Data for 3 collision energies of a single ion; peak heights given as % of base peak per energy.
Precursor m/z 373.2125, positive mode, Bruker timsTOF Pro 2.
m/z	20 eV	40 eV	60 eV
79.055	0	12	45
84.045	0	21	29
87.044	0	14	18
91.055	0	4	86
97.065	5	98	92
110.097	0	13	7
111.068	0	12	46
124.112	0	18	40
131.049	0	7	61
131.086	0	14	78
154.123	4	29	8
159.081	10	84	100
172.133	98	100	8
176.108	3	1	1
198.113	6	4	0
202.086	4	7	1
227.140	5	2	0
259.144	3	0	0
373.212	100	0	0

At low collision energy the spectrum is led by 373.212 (C21H29N2O4+); at high energy, 159.081 (C11H11O+) takes over.
1. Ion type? [M+H]+
2. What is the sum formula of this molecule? C21H28N2O4
3. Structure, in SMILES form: O1CCC2(CC1)CN(C(=O)NCCc1c(C)oc3ccccc13)CC(C)O2
